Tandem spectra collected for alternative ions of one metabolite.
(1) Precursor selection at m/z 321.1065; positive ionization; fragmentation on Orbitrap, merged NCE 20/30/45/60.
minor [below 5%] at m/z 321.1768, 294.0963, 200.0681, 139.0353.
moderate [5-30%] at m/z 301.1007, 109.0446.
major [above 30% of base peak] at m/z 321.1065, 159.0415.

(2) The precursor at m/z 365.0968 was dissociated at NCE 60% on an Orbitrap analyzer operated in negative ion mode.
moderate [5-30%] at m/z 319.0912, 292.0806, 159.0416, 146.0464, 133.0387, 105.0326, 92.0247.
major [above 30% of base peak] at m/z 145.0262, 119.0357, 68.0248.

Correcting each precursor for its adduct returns 320.0992 from 321.1065 as [M+H]+, 320.0986 from 365.0968 as [M+HCOO]-.
formula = C14H11F3N6
fragments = from the [M+HCOO]- precursor, 319.0912 C14H10F3N6-; 159.0416 C6H3N6-; 146.0464 C6H4N5-; 92.0247 C4H2N3-; 68.0248 C2H2N3-
smiles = FC(F)(F)c1cccc(CNc2cc(-n3cncn3)ncn2)c1
name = 6-(1H-1,2,4-triazol-1-yl)-N-{[3-(trifluoromethyl)phenyl]methyl}pyrimidin-4-amine
